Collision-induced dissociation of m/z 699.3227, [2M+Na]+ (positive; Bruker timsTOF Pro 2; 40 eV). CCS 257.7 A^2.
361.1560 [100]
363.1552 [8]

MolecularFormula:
C17H26N2O3S
Annotated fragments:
361.1560 C17H26N2NaO3S+
